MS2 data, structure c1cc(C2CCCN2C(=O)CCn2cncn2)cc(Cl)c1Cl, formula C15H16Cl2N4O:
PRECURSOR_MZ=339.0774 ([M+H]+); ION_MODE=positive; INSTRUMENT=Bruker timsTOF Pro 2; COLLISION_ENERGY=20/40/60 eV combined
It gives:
96.0810(35); 124.0508(23); 127.0547(177); 128.0624(348); 129.0703(1000); 158.9769(186); 163.0316(306); 164.0393(745); 165.0349(204); 199.0082(605); 270.0452(981); 339.0776(634)
CCS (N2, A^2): 167.6
